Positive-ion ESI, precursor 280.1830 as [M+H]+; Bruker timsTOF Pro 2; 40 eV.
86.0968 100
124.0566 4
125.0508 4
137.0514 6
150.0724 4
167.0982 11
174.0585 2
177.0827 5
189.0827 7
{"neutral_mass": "279.1747", "candidate_formulas": "C17H26ClN (+1.2 ppm), C13H27FNO2P (-2.2 ppm), C15H22FN3O (+3.7 ppm); 9 CHNOPSFCl formulas within 10 ppm", "formula": "C15H22FN3O", "fragments": "189.0827 C11H10FN2+, 167.0982 C9H12FN2+, 86.0968 C5H12N+", "smiles": "CC(C)N(C)CC(=O)Nc1c(F)cccc1NC1CC1"}
